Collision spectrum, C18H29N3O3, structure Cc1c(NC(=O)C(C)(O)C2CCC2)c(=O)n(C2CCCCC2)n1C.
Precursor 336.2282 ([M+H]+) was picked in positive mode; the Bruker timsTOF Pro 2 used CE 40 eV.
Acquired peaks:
81.070 [9%]; 83.061 [9%]; 109.066 [6%]; 126.067 [39%]
128.083 [98%]; 138.067 [71%]; 154.062 [100%]; 218.129 [7%]
Ion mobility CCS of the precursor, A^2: 187.4
